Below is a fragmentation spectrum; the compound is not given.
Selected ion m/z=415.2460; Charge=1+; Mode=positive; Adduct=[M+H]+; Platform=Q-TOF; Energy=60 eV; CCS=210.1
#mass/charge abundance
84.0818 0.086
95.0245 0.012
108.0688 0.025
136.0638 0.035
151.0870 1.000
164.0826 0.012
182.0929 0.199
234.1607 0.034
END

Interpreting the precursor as [M+H]+ gives M = 415.2460 - 1.0073, i.e. 414.2387 Da.
The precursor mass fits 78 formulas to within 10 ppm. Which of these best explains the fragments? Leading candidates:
C18H31FN6O4 -0.9 ppm, 100%
C21H30N6O3 +1.9 ppm, 100%
C19H35N4O4P -2.1 ppm, 100%
C19H32F2N6S +2.4 ppm, 100%
Rather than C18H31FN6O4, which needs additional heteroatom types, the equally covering C21H30N6O3 is selected (+1.9 ppm, RDBE 10).
My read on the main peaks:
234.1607 C13H20N3O+, loss of C8H11N3O2
182.0929 C8H12N3O2+, loss of C13H19N3O
151.0870 C8H11N2O+, loss of C13H20N4O2
84.0818 C5H10N+, loss of C16H21N5O3; tetrahydropyridinium (piperidine type)
Each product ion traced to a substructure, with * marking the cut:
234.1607 *C1CCCN(C(=O)c2cc(C(C)(C)C)n[nH]2)C1
182.0929 *n1ncc(N2CCC(O)C2)cc1=O
151.0870 *C(=O)c1cc(C(C)(C)C)n[nH]1
84.0818 *C1CCCN(*)C1
The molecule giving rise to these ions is CC(C)(C)c1cc(C(=O)N2CCCC(n3ncc(N4CCC(O)C4)cc3=O)C2)[nH]n1 (C21H30N6O3).
